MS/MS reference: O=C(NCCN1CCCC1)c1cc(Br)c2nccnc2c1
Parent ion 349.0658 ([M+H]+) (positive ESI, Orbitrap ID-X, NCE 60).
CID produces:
m/z          abundance
=========================
234.951      999
224.965      233
277.992      142
72.081       103
206.955      97
98.096       45
128.037      22
